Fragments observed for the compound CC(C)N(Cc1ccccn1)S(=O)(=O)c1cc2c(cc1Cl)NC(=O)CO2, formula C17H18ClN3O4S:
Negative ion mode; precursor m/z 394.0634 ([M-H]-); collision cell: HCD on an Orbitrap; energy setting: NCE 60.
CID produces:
# SMALL (below 5%)
145.0170, 152.9988, 154.0065, 161.0120
# MEDIUM (5-30%)
114.9831, 196.9884
# LARGE (above 30% of base peak)
180.9936
